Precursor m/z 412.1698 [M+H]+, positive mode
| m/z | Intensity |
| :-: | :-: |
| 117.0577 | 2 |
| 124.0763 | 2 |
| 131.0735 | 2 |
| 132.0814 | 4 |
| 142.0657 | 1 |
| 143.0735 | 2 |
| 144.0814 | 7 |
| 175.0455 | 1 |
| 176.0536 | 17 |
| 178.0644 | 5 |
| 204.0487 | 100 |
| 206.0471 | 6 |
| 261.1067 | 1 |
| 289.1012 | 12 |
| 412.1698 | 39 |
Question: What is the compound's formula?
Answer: C22H25N3O3S
Question: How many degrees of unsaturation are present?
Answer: 12
Question: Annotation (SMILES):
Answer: CCN(CC(=O)Nc1cccc(OC)c1)C(=O)c1sc2nc(C)cc(C)c2c1C
Question: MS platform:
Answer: Bruker timsTOF Pro 2
Question: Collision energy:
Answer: stepped 20/40/60 eV
Question: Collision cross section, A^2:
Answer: 199.3
